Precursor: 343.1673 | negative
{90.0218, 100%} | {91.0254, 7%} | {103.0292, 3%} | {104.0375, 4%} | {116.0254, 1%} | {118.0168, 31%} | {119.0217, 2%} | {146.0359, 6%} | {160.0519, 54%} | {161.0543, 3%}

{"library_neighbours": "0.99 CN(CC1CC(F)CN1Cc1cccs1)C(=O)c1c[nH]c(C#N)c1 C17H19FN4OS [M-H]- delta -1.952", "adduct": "[M-H]-", "candidate_formulas": "C16H25FN2O5 (-0.5 ppm), C12H21F5N6 (-0.6 ppm), C17H21FN6O (-4.4 ppm), C14H30F2N2OS2 (-6.4 ppm); 53 CHNOPSFCl formulas within 10 ppm", "formula": "C17H21FN6O", "precursor_ion": "C17H20FN6O-", "groups": "amide, tertiary amine, nitrile, pyrrolidine, imidazole", "smiles": "CN(CC1CC(F)CN1Cc1nccn1C)C(=O)c1c[nH]c(C#N)c1", "instrument": "Bruker timsTOF Pro 2", "collision_energy": "60 eV", "ccs": "191.3"}
